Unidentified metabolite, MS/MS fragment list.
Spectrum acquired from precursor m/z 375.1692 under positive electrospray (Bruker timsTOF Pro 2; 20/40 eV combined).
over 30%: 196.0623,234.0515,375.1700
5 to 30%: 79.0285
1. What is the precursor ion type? [M+Na]+
2. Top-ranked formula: C21H24N2O3
3. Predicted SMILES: C1CC2CC(CCNC(=O)c3cc(-c4ccccc4)c(C)[nH]c3=O)C1O2
4. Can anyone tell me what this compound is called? 6-methyl-N-(2-{7-oxabicyclo[2.2.1]heptan-2-yl}ethyl)-2-oxo-5-phenyl-1,2-dihydropyridine-3-carboxamide
